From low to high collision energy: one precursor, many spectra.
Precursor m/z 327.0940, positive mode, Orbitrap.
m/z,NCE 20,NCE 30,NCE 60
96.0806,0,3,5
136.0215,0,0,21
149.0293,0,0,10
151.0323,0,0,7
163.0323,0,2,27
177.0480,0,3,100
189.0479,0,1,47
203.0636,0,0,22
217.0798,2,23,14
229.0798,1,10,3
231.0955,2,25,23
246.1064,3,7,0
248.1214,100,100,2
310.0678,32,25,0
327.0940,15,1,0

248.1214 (C13H18N3S+) dominates at low energy and 177.0480 (C9H9N2S+) at high energy.
Q: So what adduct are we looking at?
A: [M+H]+
Q: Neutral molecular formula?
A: C13H18N4O2S2
Q: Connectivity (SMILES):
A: NS(=O)(=O)NCC1CCCN(c2nc3ccccc3s2)C1
